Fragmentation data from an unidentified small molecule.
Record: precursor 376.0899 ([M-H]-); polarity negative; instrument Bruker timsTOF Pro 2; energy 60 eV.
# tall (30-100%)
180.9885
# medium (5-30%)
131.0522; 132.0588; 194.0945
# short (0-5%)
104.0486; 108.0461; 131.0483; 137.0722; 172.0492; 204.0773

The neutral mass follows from [M-H]- as 376.0899 + 1.0073 = 377.0972 Da.
Elemental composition C18H20ClN3O2S (+1.9 ppm, RDBE 10), picked from 124 formulas within 10 ppm.
Fragment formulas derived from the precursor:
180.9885 C9H6ClS-, loss of C9H13N3O2
137.0722 C7H9N2O-, loss of C11H10ClNOS
108.0461 C6H6NO-, loss of C12H13ClN2OS
Record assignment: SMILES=Cc1c(CNC(=O)N2CCC3(CNC(=O)C3)C2)sc2ccc(Cl)cc12; formula=C18H20ClN3O2S
